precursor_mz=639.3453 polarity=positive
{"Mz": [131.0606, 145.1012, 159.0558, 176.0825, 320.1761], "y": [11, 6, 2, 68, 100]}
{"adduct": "[2M+H]+", "neutral_mass": "319.1685", "formula": "C20H21N3O", "name": "N-(1-methyl-1,2,3,4-tetrahydronaphthalen-1-yl)-2-{1H-pyrrolo[2,3-b]pyridin-3-yl}acetamide", "smiles": "c1(CC(=O)NC2(C)CCCc3ccccc32)c[nH]c2ncccc12", "instrument": "Bruker timsTOF Pro 2", "collision_energy": "60 eV", "ccs": "252.3"}
